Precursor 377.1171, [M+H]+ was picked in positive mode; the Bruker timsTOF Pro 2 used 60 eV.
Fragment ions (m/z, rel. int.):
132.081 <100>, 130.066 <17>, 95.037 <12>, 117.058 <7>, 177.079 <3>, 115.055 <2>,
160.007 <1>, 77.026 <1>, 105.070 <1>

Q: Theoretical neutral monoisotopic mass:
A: 376.1093
Q: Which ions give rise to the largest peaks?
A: 132.081 C9H10N+; 130.066 C9H8N+; 117.058 C8H7N+; 95.037 C5H5NO+
Q: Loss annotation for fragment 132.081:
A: C9H11NO5S
Q: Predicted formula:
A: C18H20N2O5S
Q: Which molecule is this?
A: 1-{[6-(propan-2-yloxy)pyridin-3-yl]sulfonyl}-1,2,3,4-tetrahydroquinoline-4-carboxylic acid
Q: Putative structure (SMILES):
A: CC(C)Oc1ccc(S(=O)(=O)N2CCC(C(=O)O)c3ccccc32)cn1
